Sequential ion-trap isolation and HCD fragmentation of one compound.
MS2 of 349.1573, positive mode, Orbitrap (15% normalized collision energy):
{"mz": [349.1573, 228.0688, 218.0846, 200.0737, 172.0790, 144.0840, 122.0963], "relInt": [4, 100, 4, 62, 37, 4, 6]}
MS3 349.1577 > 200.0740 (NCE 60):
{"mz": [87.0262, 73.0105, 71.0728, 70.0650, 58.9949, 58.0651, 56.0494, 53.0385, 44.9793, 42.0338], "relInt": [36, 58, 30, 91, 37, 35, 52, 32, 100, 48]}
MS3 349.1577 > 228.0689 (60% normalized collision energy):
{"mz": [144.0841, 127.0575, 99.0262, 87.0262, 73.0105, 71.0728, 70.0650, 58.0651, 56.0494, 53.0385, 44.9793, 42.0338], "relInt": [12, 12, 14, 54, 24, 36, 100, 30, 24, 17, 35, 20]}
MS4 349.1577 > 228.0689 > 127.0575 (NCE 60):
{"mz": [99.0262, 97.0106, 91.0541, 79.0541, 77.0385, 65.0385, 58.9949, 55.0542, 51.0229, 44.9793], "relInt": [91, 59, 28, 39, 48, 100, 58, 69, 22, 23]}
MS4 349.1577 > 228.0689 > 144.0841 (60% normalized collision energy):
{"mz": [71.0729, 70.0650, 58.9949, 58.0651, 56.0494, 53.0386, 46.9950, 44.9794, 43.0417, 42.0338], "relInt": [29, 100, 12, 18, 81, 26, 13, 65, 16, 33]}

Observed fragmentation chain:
C18H25N2O3S+ -(C9H11NO)-> C9H14NO2S+
C18H25N2O3S+ -(C8H11N)-> C10H14NO3S+ -(C3H3NO3)-> C7H11S+
C18H25N2O3S+ -(C8H11N)-> C10H14NO3S+ -(C3O3)-> C7H14NS+
Q: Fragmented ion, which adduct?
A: [M+H]+
Q: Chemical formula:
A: C18H24N2O3S
Q: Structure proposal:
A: CCC1SC(CC)C(=O)N(CC(=O)Nc2cccc(C)c2C)C1=O
